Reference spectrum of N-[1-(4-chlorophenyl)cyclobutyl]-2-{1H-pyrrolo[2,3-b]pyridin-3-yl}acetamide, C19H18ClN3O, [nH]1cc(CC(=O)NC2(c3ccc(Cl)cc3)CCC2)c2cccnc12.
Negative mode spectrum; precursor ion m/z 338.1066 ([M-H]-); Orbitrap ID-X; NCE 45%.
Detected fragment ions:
abundant: 180.021, 131.061, 41.998 | less abundant: 310.075, 185.027, 157.040, 152.026, 147.055, 129.045, 111.000, 40.019 | low abundance: 274.098, 173.071
